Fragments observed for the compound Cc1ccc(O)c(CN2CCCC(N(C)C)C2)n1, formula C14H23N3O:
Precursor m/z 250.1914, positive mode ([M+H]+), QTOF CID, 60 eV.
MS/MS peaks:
	80.0500 / 5
	81.0341 / 13
	82.0662 / 4
	84.0811 / 42
	91.0550 / 19
	92.0498 / 6
	93.0578 / 25
	94.0659 / 100
	95.0497 / 49
	108.0812 / 11
	116.0494 / 10
	117.0577 / 15
	118.0654 / 6
	122.0608 / 38
	136.0760 / 27
	175.1237 / 5
Collision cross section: 155.0
